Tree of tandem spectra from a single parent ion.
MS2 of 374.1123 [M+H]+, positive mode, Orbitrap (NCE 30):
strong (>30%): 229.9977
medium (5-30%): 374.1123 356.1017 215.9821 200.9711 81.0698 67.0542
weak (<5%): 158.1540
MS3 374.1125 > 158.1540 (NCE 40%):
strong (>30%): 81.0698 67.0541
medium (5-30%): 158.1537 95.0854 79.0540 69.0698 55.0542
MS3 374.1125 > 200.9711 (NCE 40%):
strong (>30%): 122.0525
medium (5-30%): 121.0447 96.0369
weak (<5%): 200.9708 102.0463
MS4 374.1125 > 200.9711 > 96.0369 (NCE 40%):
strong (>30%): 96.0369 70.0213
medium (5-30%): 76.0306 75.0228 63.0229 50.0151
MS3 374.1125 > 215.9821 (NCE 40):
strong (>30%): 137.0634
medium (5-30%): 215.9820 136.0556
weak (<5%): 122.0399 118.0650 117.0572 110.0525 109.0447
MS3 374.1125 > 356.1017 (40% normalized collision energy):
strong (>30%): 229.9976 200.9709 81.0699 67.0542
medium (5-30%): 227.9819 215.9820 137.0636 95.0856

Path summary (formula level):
C17H26BrFNO2+ -(C8H6BrFO)-> C9H20NO+
C17H26BrFNO2+ -(C9H19NO2)-> C8H7BrF+ -(C2H2Br)-> C6H5F+
C17H26BrFNO2+ -(C9H18O2)-> C8H8BrFN+
C17H26BrFNO2+ -(H2O)-> C17H24BrFNO+
Formula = C17H25BrFNO2
Smiles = OCC(CNCC(O)c1ccc(F)c(Br)c1)CC1CCCC1
